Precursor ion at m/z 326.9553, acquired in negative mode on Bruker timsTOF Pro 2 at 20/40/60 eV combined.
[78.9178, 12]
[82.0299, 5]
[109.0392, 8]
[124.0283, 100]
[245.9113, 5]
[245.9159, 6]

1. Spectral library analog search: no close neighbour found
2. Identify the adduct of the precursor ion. [M-H]-
3. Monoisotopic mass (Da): 327.9614
4. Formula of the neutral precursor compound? C12H10BrClN2O2
5. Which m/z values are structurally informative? 78.9178 = bromide
6. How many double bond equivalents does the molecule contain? 8
7. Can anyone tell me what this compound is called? N-[(4-bromo-2-chlorophenyl)methyl]-2-(1,2-oxazol-3-yl)acetamide
8. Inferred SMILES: O=C(Cc1ccon1)NCc1ccc(Br)cc1Cl
